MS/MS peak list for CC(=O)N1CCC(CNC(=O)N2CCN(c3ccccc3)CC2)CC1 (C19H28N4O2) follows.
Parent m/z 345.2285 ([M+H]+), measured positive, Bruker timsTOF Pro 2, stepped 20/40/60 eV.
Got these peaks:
Tall [above 30% of base peak]: 163.1237 [C10H15N2+],120.0812 [C8H10N+]
Medium [5-30%]: 189.1028 [C11H13N2O+],118.0654 [C8H8N+]
Short [below 5%]: 345.2290 [C19H29N4O2+],161.1080 [C10H13N2+],146.0971 [C10H12N+],141.1025 [C7H13N2O+]
CCS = 176.8
